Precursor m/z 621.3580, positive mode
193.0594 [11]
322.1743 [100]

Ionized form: [2M+Na]+
Give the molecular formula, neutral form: C14H25N3O4
Moieties: amide; urea; morpholine
Report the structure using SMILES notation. CC1CN(C(=O)NCC(=O)N2CCOCC2)CC(C)(C)O1
Instrument: Bruker timsTOF Pro 2
Collision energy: 60 eV
CCS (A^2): 254.4
